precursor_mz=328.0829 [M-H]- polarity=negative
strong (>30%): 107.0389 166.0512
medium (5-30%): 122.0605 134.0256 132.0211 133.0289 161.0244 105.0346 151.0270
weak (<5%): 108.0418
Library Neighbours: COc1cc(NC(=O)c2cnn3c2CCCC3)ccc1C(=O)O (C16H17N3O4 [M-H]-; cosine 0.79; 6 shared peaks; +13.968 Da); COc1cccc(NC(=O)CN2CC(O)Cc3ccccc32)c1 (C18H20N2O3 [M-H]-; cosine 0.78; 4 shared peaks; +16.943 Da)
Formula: C17H15NO6
Fragments: 166.0512 C8H8NO3-, 122.0605 C7H8NO-, 107.0389 C6H5NO-
Name: 2-[2-(1,3-dioxaindan-5-yl)acetamido]-5-methoxybenzoic acid
Smiles: COc1ccc(NC(=O)Cc2ccc3c(c2)OCO3)c(C(=O)O)c1
Instrument: Bruker timsTOF Pro 2
Collision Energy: 40 eV
Ccs: 181.9
